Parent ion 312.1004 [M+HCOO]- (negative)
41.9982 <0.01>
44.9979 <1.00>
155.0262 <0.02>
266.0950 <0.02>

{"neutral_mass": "267.1019", "formula": "C12H14FN3O3", "smiles": "NC(=O)C1CCN(c2ccc([N+](=O)[O-])cc2F)CC1", "name": "1-(2-Fluoro-4-nitrophenyl)piperidine-4-carboxamide", "instrument": "Orbitrap ID-X, MSn scans merged into one pseudo-MS2", "collision_energy": "stepped or merged NCE 15/20/40/60"}
